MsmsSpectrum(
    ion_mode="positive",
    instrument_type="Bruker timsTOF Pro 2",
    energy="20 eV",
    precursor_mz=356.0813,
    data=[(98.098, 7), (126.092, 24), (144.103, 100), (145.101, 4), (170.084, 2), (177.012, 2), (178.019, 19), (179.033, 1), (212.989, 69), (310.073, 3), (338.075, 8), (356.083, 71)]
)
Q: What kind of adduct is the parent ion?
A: [M+H]+
Q: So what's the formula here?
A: C17H19Cl2NO3
Q: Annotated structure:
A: CC1CCC(C(=O)O)CN1C(=O)C1CC1c1ccc(Cl)cc1Cl
